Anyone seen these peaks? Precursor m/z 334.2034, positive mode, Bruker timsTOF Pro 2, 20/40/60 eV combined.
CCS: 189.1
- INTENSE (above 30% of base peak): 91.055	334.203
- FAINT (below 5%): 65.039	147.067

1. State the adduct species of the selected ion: [M+H]+
2. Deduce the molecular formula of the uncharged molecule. C20H23N5
3. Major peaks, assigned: 91.055 C7H7+
4. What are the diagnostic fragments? 91.055 = benzyl/tropylium
5. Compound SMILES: CC12CN(Cc3ccccc3)CC1(C)CN(c1cnc(C#N)cn1)C2
